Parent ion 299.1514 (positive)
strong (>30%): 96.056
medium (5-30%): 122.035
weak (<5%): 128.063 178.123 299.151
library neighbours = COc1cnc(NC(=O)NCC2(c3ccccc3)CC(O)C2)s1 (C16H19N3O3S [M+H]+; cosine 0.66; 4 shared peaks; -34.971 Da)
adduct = [M+H]+
neutral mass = 298.1430
candidate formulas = C13H27FO2S2 (+1.6 ppm), C16H18N4O2 (+3.8 ppm), C21H18N2 (-9.6 ppm); 29 CHNOPSFCl formulas within 10 ppm
formula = C16H18N4O2
precursor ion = C16H19N4O2+
fragments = 178.123 C11H16NO+; 122.035 C5H4N3O+; 96.056 C4H6N3+
rdbe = 10
smiles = O=C(NCC1CCOC1c1ccccc1)Nc1ccnnc1
instrument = Bruker timsTOF Pro 2
collision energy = 20/40/60 eV combined
